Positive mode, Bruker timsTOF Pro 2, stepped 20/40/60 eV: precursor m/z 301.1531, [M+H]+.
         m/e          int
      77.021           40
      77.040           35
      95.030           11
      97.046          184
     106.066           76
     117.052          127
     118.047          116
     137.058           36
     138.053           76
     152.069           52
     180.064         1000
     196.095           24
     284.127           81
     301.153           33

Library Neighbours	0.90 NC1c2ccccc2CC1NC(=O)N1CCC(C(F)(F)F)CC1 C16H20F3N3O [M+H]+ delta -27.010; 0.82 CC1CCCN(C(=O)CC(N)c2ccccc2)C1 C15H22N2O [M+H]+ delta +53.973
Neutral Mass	300.1449
Formula	C15H19F3N2O
Groups	amide; primary amine; benzene ring; piperidine; trifluoromethyl
Smiles	NC(CC(=O)N1CCC(C(F)(F)F)CC1)c1ccccc1
